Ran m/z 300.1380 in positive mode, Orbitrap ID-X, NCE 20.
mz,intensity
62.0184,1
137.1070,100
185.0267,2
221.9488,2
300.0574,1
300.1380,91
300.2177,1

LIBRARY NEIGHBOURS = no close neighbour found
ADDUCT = [M+H]+
CANDIDATE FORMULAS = C13H21N3O3S (+1.2 ppm), C11H23F2N3S2 (+1.9 ppm), C11H23FNO5P (+3.1 ppm), C12H26ClNO3S (-4.9 ppm); 17 CHNOPSFCl formulas within 5 ppm
FORMULA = C13H21N3O3S
SMILES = Cc1nn(C)c(C)c1C(C)C(=O)N1CCS(=O)(=O)CC1
